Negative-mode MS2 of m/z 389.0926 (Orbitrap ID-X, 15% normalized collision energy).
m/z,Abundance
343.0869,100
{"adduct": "[M+HCOO]-", "candidate_formulas": "C16H16N4O3S (+0.2 ppm), C11H20O12 (-3.1 ppm), C10H17N8O2PS (+3.2 ppm); 45 CHNOPSFCl formulas within 5 ppm", "formula": "C16H16N4O3S", "fragments": "343.0869 C16H15N4O3S-", "neutral_losses": "CH2O2 (formic acid from the adduct) to 343.0869", "groups": "amide; imide; urea; benzene ring; piperidine; thiazole", "smiles": "CN1C(=O)NC2(CCN(C(=O)c3ccc4ncsc4c3)CC2)C1=O"}
